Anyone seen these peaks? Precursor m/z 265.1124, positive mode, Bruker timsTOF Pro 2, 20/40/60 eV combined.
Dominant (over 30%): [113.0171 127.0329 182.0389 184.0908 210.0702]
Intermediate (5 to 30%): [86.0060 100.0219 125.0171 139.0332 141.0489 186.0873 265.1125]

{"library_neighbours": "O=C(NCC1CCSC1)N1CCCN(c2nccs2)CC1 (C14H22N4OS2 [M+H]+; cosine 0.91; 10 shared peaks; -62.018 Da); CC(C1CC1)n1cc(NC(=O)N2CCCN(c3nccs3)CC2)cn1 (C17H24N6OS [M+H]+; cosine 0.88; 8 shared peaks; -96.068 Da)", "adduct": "[M+H]+", "formula": "C12H16N4OS", "fragments": "210.0702 C9H12N3OS+; 184.0908 C8H14N3S+; 113.0171 C4H5N2S+", "groups": "urea; thiazole; alkyne", "smiles": "C1CN(C(=O)NCC#C)CCCN1c1nccs1", "name": "N-(prop-2-yn-1-yl)-4-(1,3-thiazol-2-yl)-1,4-diazepane-1-carboxamide"}
